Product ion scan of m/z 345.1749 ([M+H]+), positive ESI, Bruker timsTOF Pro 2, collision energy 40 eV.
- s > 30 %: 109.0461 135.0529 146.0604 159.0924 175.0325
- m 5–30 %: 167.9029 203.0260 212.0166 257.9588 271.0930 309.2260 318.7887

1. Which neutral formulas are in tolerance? C12H23F3N4O4 (+1.4 ppm), C18H24N4OS (+1.6 ppm), C17H26ClFN2O2 (+2.7 ppm), C15H22F6N2 (-3.2 ppm), C16H29N2O2PS (-3.2 ppm); 50 CHNOPSFCl formulas within 10 ppm
2. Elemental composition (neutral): C18H24N4OS
3. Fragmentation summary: 203.0260 C10H7N2OS+, 175.0325 C9H7N2S+
4. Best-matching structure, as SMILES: CN(C)CC1CCN(C(=O)Cc2csc(-c3cccnc3)n2)CC1
